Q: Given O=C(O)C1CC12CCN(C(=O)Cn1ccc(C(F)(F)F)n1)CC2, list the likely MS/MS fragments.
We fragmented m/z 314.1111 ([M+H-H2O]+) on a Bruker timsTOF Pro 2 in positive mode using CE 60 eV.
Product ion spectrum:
Large, over 30%: 77.039 [C6H5+] 91.054 [C7H7+] 149.033 [C5H4F3N2+] | Medium, 5 to 30%: 79.056 93.070 [C7H9+] 99.035 [C4H4FN2+] 109.064 [C7H9O+] 129.026 [C5H3F2N2+]
CCS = 164.9
